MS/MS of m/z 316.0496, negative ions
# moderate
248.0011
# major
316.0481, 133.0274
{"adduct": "[M-H]-", "formula": "C15H12ClN3O3", "smiles": "CC(Oc1cccc(Cl)c1)c1nc(-c2ccc(=O)[nH]c2)no1", "instrument": "Orbitrap ID-X", "collision_energy": "NCE 20"}
